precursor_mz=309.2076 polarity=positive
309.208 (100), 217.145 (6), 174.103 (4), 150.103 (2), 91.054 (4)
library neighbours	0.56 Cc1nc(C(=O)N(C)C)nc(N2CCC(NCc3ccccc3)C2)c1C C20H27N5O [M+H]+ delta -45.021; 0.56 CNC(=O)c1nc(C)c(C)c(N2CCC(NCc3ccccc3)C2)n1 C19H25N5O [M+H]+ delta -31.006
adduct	[M+H]+
neutral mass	308.2001
formula	C19H24N4
precursor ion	C19H25N4+
fragments	217.145 C12H17N4+; 174.103 C10H12N3+; 91.054 C7H7+
neutral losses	C7H8 (toluene) to 217.145
smiles	Cc1cc(C)nc(N2CC3CN(Cc4ccccc4)CC3C2)n1
instrument	Orbitrap ID-X
collision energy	NCE 20%
